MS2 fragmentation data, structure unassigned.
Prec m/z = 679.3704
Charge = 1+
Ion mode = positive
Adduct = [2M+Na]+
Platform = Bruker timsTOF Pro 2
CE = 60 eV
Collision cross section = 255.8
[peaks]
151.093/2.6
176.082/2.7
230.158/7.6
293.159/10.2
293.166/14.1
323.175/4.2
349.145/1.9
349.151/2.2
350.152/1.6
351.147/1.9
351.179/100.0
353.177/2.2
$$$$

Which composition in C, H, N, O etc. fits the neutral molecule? C18H24N4O2. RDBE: 9. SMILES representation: Cc1ccc(C)c(C(=O)NC2CCCCC2n2cc(CO)nn2)c1.
